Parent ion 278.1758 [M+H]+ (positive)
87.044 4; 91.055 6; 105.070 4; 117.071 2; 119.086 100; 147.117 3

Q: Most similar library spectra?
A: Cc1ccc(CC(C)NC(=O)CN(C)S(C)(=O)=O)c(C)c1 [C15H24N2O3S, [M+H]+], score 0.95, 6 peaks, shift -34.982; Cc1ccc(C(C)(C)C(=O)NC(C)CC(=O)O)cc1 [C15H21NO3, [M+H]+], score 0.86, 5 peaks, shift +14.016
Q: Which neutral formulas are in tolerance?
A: C9H23N7OS (+0.2 ppm), C13H24FNO4 (-1.5 ppm), C16H23NO3 (+2.6 ppm), C14H25F2NS (+3.4 ppm); 9 CHNOPSFCl formulas within 10 ppm
Q: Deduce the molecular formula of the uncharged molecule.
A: C16H23NO3
Q: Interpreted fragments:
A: 147.117 C11H15+; 119.086 C9H11+; 105.070 C8H9+; 91.055 C7H7+; 87.044 C4H7O2+
Q: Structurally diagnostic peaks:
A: 91.055 = benzyl/tropylium
Q: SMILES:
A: c1c(C)cc(C)cc1CC(C)NC(=O)C1COCCO1
Q: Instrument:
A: Bruker timsTOF Pro 2
Q: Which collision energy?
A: 40 eV
Q: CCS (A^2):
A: 163.6
